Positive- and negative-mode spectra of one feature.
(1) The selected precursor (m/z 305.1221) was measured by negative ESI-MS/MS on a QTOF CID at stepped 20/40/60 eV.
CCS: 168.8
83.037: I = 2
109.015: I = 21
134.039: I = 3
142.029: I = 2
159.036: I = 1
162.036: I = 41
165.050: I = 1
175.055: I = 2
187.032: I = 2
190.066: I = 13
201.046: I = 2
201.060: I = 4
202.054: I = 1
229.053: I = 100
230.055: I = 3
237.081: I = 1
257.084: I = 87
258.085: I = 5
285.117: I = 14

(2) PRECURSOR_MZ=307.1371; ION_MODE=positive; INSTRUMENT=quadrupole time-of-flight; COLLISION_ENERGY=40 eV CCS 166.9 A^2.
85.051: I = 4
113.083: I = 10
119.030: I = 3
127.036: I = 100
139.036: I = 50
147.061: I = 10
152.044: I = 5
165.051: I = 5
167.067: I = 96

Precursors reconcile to 306.1294 from 305.1221 as [M-H]-, 306.1298 from 307.1371 as [M+H]+.
- Which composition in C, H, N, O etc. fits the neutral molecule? C15H16F2N4O
- Fragmentation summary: from the [M+H]+ precursor, 167.067 C10H9F2+, 147.061 C10H8F+, 139.036 C8H5F2+, 127.036 C7H5F2+, 113.083 C4H9N4+
- Output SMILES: CCn1cnnc1NC(=O)C1(c2ccc(F)cc2F)CCC1
